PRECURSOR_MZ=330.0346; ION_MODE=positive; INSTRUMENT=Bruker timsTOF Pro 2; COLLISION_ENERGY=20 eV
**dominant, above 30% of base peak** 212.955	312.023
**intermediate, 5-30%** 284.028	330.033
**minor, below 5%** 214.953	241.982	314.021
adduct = [M+H]+
formula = C13H16BrNO4
name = 3-[(4-bromo-2-methoxyphenyl)formamido]-2,2-dimethylpropanoic acid
smiles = COc1cc(Br)ccc1C(=O)NCC(C)(C)C(=O)O
